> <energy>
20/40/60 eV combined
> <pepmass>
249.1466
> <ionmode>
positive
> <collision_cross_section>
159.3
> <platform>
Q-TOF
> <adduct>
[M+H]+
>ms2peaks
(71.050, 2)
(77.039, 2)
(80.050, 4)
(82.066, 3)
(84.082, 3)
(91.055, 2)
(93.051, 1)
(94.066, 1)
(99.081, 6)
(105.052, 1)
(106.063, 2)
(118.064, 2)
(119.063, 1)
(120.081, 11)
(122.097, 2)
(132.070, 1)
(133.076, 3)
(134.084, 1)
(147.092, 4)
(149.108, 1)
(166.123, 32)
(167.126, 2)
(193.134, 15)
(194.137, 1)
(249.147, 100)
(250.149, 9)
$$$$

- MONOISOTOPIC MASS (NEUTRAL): 248.1386
- Determine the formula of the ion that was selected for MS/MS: C11H17N6O+
- Label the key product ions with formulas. 99.081 C6H11O+; 84.082 C5H10N+; 80.050 C5H6N+
- Note: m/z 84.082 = C5H10N+
- Which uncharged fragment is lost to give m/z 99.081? C5H6N6
- From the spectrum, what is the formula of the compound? C11H16N6O
- Hydrogen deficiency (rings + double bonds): 7
- Which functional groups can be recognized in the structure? aniline nitrogen; pyrrolidine
- Structural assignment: CCOCC1CCN(c2ccc3nnnn3n2)C1
